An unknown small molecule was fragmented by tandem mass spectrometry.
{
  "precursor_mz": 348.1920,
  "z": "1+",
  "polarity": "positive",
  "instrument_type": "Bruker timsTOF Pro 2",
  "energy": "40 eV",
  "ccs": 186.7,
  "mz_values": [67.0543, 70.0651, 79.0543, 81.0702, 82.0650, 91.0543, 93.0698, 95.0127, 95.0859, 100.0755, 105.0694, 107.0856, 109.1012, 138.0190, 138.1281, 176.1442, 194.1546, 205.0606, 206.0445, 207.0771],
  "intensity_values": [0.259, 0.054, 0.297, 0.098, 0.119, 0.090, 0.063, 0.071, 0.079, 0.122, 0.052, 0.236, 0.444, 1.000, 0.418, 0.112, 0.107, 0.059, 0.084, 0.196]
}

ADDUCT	[M+H]+
FORMULA	C18H25N3O4
NAME	N2-{[1-({bicyclo[4.1.0]heptan-3-yl}methyl)-3-hydroxyazetidin-3-yl]methyl}furan-2,5-dicarboxamide
SMILES	NC(=O)c1ccc(C(=O)NCC2(O)CN(CC3CCC4CC4C3)C2)o1
